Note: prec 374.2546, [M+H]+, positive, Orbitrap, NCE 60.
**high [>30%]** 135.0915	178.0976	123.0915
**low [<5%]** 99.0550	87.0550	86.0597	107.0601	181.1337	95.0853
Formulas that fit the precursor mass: C17H35ClF3N3 (+0.4 ppm), C20H31N5O2 (-1.2 ppm), C12H33ClFN9O (-2.0 ppm), C15H31F4N5O (+2.3 ppm), C19H35NO6 (+2.4 ppm); 10 CHNOPSFCl formulas within 5 ppm
Provide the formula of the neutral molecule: C20H31N5O2
Structural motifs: amide; urea; piperazine; imidazole
SMILES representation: n12c(CNC(=O)N3CCN(C(C)=O)C4(CCCCC4)C3)cnc1CCCC2
